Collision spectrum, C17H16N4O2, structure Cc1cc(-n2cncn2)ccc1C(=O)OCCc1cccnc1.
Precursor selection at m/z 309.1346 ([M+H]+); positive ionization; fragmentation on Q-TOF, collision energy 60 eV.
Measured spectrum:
strong (>30%): 106.0655 [C7H8N+]
medium (5-30%): 79.0544 78.0341 [C5H4N+] 77.0388 [C6H5+]
weak (<5%): 80.0498 [C5H6N+]
Ion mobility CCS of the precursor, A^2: 177.3
